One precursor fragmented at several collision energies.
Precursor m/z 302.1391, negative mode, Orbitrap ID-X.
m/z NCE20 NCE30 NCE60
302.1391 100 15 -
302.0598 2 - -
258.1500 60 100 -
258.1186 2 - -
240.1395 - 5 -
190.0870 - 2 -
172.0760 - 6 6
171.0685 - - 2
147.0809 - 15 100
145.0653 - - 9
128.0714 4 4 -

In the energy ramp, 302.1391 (C17H20NO4-) starts as the base peak and 147.0809 (C10H11O-) ends as it.
- Selected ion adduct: [M-H]-
- Fragment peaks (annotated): 258.1500 C16H20NO2-; 147.0809 C10H11O-
- Formula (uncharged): C17H21NO4
- Propose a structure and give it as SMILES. Cc1cc2c(cc1C)OC(C(=O)N1CCCC(C(=O)O)C1)C2
